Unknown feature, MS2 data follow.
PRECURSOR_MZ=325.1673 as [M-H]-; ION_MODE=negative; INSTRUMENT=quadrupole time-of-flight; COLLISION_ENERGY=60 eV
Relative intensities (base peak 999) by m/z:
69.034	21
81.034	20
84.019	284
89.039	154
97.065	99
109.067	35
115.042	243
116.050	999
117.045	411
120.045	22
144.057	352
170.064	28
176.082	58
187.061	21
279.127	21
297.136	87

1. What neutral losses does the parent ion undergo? C2H4 (ethylene) to 297.136
2. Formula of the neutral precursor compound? C18H22N4O2
3. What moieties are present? amide; alcohol; benzene ring; piperidine
4. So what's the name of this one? 4-cyclobutyl-1-(5-phenyl-1H-1,2,3-triazole-4-carbonyl)piperidin-4-ol
5. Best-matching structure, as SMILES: O=C(c1nn[nH]c1-c1ccccc1)N1CCC(O)(C2CCC2)CC1
